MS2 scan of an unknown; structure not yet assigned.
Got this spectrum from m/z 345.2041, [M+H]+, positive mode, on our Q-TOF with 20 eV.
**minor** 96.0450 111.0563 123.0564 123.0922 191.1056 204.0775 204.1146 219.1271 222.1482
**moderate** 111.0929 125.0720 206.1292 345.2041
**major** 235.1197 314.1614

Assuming [M+H]+, subtracting the adduct gives 345.2041 - 1.0073 = 344.1968 Da for the neutral.
Entry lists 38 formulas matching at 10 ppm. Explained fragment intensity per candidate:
C12H27F3N6S -0.5 ppm, 97%
C17H24N6O2 +2.2 ppm, 100%
C17H32N2OS2 +3.5 ppm, 94%
C16H28N2O6 +6.1 ppm, 97%
Equal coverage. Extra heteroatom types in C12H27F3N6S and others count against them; C17H24N6O2 stands (+2.2 ppm, RDBE 9).
Taking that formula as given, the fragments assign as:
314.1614 C16H20N5O2+, loss of methylamine (CH5N)
235.1197 C11H15N4O2+, loss of C6H10N2
206.1292 C11H16N3O+, loss of C6H9N3O
125.0720 C6H9N2O+, loss of C11H16N4O
111.0929 C6H11N2+, loss of C11H14N4O2
Result: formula C17H24N6O2, SMILES Cc1nn(C)c(C)c1C1C(NCc2nc(C3CC3)no2)CC(=O)N1C
